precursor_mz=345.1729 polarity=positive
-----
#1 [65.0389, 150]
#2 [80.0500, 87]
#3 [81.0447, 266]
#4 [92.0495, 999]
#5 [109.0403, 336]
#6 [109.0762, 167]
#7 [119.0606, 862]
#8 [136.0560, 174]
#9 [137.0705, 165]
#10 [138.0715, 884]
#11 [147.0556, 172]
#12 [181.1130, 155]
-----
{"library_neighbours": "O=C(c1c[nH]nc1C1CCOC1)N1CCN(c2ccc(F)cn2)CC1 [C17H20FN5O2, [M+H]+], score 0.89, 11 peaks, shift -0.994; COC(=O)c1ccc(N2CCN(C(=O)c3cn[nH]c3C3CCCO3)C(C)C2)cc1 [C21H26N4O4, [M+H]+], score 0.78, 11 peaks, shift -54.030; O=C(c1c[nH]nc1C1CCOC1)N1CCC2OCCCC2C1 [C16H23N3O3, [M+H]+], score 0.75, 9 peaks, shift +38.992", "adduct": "[M+H]+", "neutral_mass": "344.1649", "formula": "C18H21FN4O2", "fragments": "138.0715 C8H9FN+; 136.0560 C8H7FN+; 119.0606 C7H7N2+; 92.0495 C6H6N+; 81.0447 C4H5N2+", "groups": "amide, aniline nitrogen, benzene ring, piperazine, pyrazole, aryl fluoride", "smiles": "O=C(c1c[nH]nc1C1CCOC1)N1CCN(c2ccc(F)cc2)CC1", "instrument": "Bruker timsTOF Pro 2", "collision_energy": "60 eV", "ccs": "175.0"}
